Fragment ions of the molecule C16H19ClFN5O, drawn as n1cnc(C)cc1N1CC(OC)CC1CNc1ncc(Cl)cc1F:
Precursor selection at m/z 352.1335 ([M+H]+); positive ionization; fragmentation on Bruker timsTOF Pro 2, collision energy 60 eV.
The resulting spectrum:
strong (30-100%) at m/z 134.0718 [C7H8N3+].
medium (5-30%) at m/z 174.1031 [C10H12N3+] / 159.0795 / 150.0663 [C7H8N3O+] / 146.0717 [C8H8N3+] / 129.9857 [C5H2ClFN+] / 122.0719 / 107.0607 [C6H7N2+] / 93.0450 [C5H5N2+] / 80.0496 [C5H6N+] / 66.0338 [C4H4N+].
weak (0-5%) at m/z 206.1290 [C11H16N3O+] / 159.0124 [C6H5ClFN2+] / 147.0919 [C9H11N2+] / 146.0042 / 132.0676 / 109.0641 / 82.0526 / 81.0447 [C4H5N2+].
Collision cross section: 178.0
